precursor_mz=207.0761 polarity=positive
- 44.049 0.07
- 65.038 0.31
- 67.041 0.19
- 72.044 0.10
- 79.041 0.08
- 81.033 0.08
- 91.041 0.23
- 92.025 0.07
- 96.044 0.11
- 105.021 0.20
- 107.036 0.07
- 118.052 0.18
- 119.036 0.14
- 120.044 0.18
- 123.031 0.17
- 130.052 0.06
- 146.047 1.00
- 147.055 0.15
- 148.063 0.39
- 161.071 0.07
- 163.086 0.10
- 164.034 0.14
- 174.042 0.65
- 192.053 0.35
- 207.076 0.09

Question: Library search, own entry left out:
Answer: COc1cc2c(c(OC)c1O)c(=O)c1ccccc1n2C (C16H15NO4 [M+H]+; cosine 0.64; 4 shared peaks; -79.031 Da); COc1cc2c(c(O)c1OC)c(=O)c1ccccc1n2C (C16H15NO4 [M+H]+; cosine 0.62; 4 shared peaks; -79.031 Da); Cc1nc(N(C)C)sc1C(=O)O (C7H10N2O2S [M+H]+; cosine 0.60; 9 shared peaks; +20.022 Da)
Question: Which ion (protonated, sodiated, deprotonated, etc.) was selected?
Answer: [M+H]+
Question: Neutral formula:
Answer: C10H10N2O3
Question: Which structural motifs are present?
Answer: carboxylic acid; benzene ring
Question: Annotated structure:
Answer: CN(C)c1nc2cccc(C(=O)O)c2o1
Question: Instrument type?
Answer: Orbitrap ID-X
Question: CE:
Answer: NCE 60
